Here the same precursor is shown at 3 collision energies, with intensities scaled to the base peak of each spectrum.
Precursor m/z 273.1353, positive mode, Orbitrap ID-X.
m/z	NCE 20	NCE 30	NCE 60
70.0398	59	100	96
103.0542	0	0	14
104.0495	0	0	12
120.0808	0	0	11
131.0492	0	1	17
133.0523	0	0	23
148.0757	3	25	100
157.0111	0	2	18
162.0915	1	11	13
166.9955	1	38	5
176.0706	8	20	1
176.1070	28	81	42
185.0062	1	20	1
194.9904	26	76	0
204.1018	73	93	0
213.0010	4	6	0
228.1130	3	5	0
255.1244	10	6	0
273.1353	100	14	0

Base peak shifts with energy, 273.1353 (C14H17N4O2+) first, then 148.0757 (C9H10NO+) at the top of the ramp.
Q: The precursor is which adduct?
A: [M+H]+
Q: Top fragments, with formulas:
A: 204.1018 C12H14NO2+; 176.1070 C11H14NO+; 176.0706 C10H10NO2+; 162.0915 C10H12NO+; 148.0757 C9H10NO+; 133.0523 C8H7NO+; 131.0492 C9H7O+; 120.0808 C8H10N+
Q: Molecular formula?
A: C14H16N4O2
Q: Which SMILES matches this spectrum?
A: CC(C(=O)N1CCCc2cccc(O)c21)n1cncn1
